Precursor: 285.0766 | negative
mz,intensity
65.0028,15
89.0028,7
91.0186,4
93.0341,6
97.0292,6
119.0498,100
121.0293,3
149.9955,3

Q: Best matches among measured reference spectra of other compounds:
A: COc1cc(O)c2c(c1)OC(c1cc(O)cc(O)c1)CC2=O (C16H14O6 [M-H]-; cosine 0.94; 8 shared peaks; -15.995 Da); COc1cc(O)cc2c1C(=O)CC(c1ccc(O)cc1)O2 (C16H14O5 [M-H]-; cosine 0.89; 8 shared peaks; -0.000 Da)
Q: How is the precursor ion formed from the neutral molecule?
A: [M-H]-
Q: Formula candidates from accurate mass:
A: C16H14O5 (-0.9 ppm), C8H18N2O7S (+1.4 ppm), C17H18S2 (-3.9 ppm), C9H11F5N4O (-5.0 ppm); 23 CHNOPSFCl formulas within 5 ppm
Q: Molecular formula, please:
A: C16H14O5
Q: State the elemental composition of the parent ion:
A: C16H13O5-
Q: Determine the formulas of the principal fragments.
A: 119.0498 C8H7O-; 97.0292 C5H5O2-; 93.0341 C6H5O-; 91.0186 C6H3O-; 89.0028 C6HO-
Q: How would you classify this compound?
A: Phenylpropanoids and polyketides > Flavonoids > O-methylated flavonoids
Q: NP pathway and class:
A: Shikimates and Phenylpropanoids > Flavonoids > Flavanones
Q: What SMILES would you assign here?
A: COc1cc(O)c2c(c1)OC(c1ccc(O)cc1)CC2=O
Q: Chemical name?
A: Sakuranetin
Q: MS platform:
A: Orbitrap ID-X
Q: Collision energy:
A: NCE 60
